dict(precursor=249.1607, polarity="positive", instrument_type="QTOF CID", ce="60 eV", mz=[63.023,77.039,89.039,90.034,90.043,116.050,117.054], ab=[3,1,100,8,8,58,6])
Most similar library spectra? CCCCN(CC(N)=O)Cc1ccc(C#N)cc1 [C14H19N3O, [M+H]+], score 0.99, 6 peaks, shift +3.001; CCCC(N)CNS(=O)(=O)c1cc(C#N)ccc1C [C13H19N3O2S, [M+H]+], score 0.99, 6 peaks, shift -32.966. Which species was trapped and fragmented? [M+H]+. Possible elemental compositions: C13H25ClO2 (-3.6 ppm), C14H20N2O2 (+3.8 ppm), C11H24N2O2S (-9.8 ppm); 7 CHNOPSFCl formulas within 10 ppm. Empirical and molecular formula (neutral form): C14H20N2O2. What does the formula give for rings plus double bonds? 6. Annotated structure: COCCN(CCOC)Cc1cccc(C#N)c1.
